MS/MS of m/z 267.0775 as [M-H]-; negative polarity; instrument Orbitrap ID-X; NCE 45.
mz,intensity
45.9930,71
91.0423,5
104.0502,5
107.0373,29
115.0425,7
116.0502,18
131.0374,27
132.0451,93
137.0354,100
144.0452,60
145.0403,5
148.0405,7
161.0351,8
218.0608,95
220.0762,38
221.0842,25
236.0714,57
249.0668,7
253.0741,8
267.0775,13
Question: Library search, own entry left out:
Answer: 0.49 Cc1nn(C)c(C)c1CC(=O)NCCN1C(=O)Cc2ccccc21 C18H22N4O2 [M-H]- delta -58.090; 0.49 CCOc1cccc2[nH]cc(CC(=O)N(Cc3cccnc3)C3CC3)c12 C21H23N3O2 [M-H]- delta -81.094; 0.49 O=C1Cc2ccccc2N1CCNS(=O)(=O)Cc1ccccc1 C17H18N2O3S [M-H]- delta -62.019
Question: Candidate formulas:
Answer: C15H12N2O3 (-0.1 ppm), C12H16ClF3O (+2.2 ppm), C8H18ClN4O2P (-3.0 ppm); 16 CHNOPSFCl formulas within 5 ppm
Question: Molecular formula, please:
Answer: C15H12N2O3
Question: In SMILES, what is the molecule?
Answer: O=C(C=CNc1cccc([N+](=O)[O-])c1)c1ccccc1
